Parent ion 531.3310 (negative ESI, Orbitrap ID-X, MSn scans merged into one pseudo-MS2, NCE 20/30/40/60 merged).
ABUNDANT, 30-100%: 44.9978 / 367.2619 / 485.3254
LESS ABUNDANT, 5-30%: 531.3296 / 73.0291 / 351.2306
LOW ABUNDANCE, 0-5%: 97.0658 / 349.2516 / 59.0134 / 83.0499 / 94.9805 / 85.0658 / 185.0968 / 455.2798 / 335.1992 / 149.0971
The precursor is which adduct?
[M+HCOO]-
Exact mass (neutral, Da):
486.3345
Formula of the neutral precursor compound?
C30H46O5
Major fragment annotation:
485.3254 C30H45O5-; 367.2619 C25H35O2-; 73.0291 C3H5O2-
Is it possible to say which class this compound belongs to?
Triterpenoids
Structure, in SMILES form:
CC(CC(O)C(O)C(C)(C)O)C1=C2C=CC3C4(C)CCC(=O)C(C)(C)C4CCC3(C)C2(C)CC1=O
What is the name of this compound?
11-Anhydro-16-oxoalisol A
